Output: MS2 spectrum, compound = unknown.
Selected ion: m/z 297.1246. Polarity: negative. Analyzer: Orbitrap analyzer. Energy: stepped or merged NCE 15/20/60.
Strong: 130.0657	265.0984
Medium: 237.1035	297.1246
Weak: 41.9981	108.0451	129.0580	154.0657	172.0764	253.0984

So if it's [M-H]-, the molecule itself is 297.1246 + 1.0073 = 298.1319 Da.
Only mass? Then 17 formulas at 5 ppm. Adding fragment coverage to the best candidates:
C8H20FN6O3P +0.1 ppm, 100%
C17H18N2O3 +0.4 ppm, 100%
C10H18N8OS -1.9 ppm, 93%
C14H19FN2O4 -3.4 ppm, 99%
Tie-break: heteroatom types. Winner C17H18N2O3 (+0.4 ppm, RDBE 10); runner-up C8H20FN6O3P needs more element kinds.
Main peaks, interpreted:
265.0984 C16H13N2O2-, loss of methanol (CH4O)
237.1035 C15H13N2O-, loss of C2H4O2
130.0657 C9H8N-, loss of C8H9NO3
108.0451 C6H6NO-, loss of C11H11NO2
41.9981 CNO-, loss of C16H17NO2; cyanate
Putative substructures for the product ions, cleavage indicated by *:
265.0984 *CC(NC(=O)c1cc2cccc(C)c2[nH]1)c1ccco1
130.0657 *c1cc2cccc(C)c2[nH]1
108.0451 *CC(N*)c1ccco1
Solution: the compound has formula C17H18N2O3 and SMILES COCC(NC(=O)c1cc2cccc(C)c2[nH]1)c1ccco1.
